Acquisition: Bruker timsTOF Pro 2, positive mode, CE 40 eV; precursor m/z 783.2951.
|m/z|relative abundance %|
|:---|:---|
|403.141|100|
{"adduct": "[2M+Na]+", "formula": "C17H24N4O4S"}
